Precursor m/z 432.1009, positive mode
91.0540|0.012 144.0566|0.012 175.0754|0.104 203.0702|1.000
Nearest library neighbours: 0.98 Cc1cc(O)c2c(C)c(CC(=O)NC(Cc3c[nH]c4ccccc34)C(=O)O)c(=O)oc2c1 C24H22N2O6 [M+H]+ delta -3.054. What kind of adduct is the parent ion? [M+H]+. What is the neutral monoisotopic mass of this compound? 431.0936. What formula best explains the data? C22H19ClFNO5. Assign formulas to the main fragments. 203.0702 C12H11O3+, 175.0754 C11H11O2+. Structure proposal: Fc1cccc(Cl)c1CNC(=O)Cc1c(C)c2c(OC(C)=O)cc(C)cc2oc1=O. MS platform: Orbitrap ID-X. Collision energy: NCE 60%.
